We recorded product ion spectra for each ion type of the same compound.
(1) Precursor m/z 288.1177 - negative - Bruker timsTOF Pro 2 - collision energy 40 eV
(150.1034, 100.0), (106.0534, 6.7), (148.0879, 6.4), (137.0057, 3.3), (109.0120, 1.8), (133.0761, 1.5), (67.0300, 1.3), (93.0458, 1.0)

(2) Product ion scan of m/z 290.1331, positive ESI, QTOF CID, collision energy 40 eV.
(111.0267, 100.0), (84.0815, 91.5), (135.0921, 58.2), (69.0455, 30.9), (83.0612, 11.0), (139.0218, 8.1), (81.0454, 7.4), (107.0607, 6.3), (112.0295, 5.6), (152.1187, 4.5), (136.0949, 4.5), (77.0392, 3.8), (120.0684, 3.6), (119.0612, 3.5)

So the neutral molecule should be 289.1250 from 288.1177 as [M-H]-, 289.1258 from 290.1331 as [M+H]+.
{"formula": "C15H19N3OS", "fragments": "from the [M-H]- precursor, 150.1034 C8H12N3-, 148.0879 C8H10N3-, 137.0057 C7H5OS-, 106.0534 C6H6N2-", "smiles": "c1cc(C)sc1CC(=O)N1CCCCC1c1ncc[nH]1", "name": "1-[2-(1H-imidazol-2-yl)piperidin-1-yl]-2-(5-methylthiophen-2-yl)ethan-1-one"}
